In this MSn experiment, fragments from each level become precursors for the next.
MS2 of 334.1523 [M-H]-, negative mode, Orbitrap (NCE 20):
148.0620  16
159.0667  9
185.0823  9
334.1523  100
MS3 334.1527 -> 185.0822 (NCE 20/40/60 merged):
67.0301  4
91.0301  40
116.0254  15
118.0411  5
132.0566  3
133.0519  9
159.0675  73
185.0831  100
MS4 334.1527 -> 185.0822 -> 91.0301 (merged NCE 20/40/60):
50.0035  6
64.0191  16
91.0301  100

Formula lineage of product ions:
C16H16N9- -(C6H7N5)-> C10H9N4-
1. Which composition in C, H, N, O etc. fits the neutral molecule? C16H17N9
2. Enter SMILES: Cn1cnc2c(N3CCN(c4ncnc5cc[nH]c45)CC3)ncnc21
